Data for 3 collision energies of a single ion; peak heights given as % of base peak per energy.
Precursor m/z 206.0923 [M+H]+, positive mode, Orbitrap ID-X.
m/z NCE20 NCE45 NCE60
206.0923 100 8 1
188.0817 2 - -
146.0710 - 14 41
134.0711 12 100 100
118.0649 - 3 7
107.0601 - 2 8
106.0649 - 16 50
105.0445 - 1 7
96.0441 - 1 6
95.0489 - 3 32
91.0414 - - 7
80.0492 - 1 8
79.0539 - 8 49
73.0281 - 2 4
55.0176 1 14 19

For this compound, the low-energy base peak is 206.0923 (C10H12N3O2+) and the high-energy base peak is 134.0711 (C7H8N3+).
{"fragments": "146.0710 C8H8N3+; 134.0711 C7H8N3+; 55.0176 C3H3O+", "formula": "C10H11N3O2", "smiles": "Cc1cnc2nn(CCC(=O)O)cc2c1"}
